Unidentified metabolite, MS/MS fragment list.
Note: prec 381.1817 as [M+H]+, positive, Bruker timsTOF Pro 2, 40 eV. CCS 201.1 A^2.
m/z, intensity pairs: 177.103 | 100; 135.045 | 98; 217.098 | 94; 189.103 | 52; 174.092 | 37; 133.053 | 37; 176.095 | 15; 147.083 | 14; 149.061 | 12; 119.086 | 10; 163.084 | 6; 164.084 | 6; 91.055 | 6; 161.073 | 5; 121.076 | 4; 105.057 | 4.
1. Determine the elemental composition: C22H24N2O4
2. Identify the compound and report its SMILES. CC1(C)Cc2cccc(OCC(=O)Nc3ccc(N4CCCC4=O)cc3)c2O1
